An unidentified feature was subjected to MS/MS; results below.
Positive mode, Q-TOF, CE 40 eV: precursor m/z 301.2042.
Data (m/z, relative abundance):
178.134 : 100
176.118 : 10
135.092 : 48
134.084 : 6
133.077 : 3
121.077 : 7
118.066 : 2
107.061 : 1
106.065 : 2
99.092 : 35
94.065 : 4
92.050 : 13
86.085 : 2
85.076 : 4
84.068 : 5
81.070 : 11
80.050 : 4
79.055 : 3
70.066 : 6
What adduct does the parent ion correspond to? [M+H]+
Monoisotopic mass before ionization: 300.1950
Which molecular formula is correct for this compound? C17H24N4O
How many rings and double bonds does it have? 8
Q: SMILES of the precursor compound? O=C(NC1C=CCCC1)N1CCN(Cc2ccccn2)CC1
What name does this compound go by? N-(cyclohex-2-en-1-yl)-4-[(pyridin-2-yl)methyl]piperazine-1-carboxamide
